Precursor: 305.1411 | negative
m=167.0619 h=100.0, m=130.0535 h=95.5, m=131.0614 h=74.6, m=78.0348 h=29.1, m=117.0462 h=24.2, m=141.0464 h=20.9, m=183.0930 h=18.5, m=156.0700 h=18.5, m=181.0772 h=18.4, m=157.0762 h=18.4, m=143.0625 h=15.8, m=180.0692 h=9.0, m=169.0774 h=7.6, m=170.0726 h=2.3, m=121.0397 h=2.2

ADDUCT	[M-H]-
FORMULA	C18H18N4O
FRAGMENTS	167.0619 C11H7N2-, 131.0614 C8H7N2-, 130.0535 C8H6N2-, 117.0462 C7H5N2-, 78.0348 C5H4N-
RDBE	12
SMILES	O=C(c1ccncc1)N1CCCCC1c1nc2ccccc2[nH]1
NAME	2-[1-(pyridine-4-carbonyl)piperidin-2-yl]-1H-1,3-benzodiazole
INSTRUMENT	Bruker timsTOF Pro 2
COLLISION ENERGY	60 eV
CCS	175.2
